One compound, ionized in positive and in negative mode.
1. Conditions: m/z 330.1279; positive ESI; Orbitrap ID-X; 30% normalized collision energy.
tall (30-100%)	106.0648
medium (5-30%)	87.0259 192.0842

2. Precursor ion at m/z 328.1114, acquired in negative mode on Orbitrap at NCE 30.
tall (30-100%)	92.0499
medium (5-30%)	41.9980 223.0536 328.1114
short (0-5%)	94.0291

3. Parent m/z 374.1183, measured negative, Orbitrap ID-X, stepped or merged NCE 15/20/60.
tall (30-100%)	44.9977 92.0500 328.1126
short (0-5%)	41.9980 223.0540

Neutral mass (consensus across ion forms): 329.1206 from 330.1279 as [M+H]+, 329.1187 from 328.1114 as [M-H]-, 329.1201 from 374.1183 as [M+HCOO]-
- Based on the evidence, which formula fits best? C17H19N3O2S
- Major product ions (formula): from the [M+HCOO]- precursor, 328.1126 C17H18N3O2S-, 92.0500 C6H6N-, 41.9980 CNO-
- Deduced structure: O=C(NCCc1ccncc1)c1ccc(OC2CCSC2)nc1
